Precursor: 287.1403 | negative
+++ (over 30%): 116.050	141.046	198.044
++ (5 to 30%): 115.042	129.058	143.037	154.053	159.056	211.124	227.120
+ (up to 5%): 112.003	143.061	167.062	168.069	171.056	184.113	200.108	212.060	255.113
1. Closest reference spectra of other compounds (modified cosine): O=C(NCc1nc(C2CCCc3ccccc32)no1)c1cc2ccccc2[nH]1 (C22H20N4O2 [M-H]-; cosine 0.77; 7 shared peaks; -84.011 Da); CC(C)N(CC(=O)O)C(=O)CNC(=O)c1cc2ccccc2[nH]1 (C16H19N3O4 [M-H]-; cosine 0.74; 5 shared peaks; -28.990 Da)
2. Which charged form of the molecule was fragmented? [M-H]-
3. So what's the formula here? C16H20N2O3
4. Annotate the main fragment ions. 227.120 C14H15N2O-, 211.124 C14H15N2-, 198.044 C11H6N2O2-, 154.053 C10H6N2-, 143.037 C9H5NO-, 141.046 C9H5N2-, 116.050 C8H6N-, 115.042 C8H5N-
5. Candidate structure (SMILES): COC(=O)C(CC(C)C)NC(=O)c1cc2ccccc2[nH]1
6. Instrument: Bruker timsTOF Pro 2
7. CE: 40 eV
8. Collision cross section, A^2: 177.2
